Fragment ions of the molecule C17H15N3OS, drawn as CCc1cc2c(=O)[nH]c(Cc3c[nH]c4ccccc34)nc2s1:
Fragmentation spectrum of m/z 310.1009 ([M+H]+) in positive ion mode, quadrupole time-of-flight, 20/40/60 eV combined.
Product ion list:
s [over 30%]: 310.1013, 193.0437, 166.0327, 130.0656
m [5 to 30%]: 178.0203, 151.0092, 150.0371, 110.0063
w [up to 5%]: 195.0403, 181.0431, 164.0165, 163.0326, 117.0576, 110.0188, 103.0543, 77.0385
Ion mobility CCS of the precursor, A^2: 172.0
